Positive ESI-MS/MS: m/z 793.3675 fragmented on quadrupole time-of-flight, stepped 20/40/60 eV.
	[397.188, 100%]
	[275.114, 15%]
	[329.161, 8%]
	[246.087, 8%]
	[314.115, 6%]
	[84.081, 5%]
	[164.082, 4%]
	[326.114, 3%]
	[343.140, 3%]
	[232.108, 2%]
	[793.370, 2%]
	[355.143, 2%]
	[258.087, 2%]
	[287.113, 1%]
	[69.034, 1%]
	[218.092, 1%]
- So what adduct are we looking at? [2M+H]+
- What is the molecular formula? C21H24N4O4
- Assigned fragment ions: 397.188 C21H25N4O4+, 329.161 C17H21N4O3+, 275.114 C13H15N4O3+, 246.087 C12H12N3O3+, 84.081 C5H10N+
- What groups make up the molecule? amide; lactam; benzene ring
- SMILES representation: O=C(Nc1ccc(OCc2noc(C3CC3)n2)cc1)C1CC(=O)N(CC2CC2)C1
- Compound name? N-{4-[(5-cyclopropyl-1,2,4-oxadiazol-3-yl)methoxy]phenyl}-1-(cyclopropylmethyl)-5-oxopyrrolidine-3-carboxamide
